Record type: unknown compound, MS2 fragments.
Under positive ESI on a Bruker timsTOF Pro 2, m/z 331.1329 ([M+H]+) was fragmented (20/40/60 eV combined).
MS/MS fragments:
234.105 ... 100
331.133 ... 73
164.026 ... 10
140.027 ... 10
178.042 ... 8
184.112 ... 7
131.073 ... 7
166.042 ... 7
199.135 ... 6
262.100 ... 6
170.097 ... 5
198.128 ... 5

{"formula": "C17H19ClN4O", "rdbe": "10", "groups": "amide; benzene ring; aryl chloride", "smiles": "CC(C(=O)N1CC2(CCCC2)c2cccc(Cl)c21)n1cncn1"}
